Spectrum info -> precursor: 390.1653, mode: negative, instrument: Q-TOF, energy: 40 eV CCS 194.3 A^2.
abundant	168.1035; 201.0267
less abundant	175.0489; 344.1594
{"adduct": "[M+HCOO]-", "neutral_mass": "345.1664", "formula": "C16H22F3N3O2", "precursor_ion": "C17H23F3N3O4-", "fragments": "344.1594 C16H21F3N3O2-, 175.0489 C7H6F3N2-, 168.1035 C9H14NO2-", "neutral_losses": "CH2O2 (formic acid from the adduct) to 344.1594", "smiles": "O=C(NCc1cccc(C(F)(F)F)n1)NC(CO)C1CCCCC1"}
